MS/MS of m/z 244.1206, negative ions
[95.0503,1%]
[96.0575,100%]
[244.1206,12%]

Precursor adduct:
[M-H]-
Candidate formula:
C12H15N5O
Annotate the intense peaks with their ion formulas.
96.0575 C4H6N3-
Assigned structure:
Cc1nc(C)n(CCC(=O)Nc2cccnc2)n1
Which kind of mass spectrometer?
Bruker timsTOF Pro 2
Energy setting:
20/40/60 eV combined
CCS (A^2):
160.2
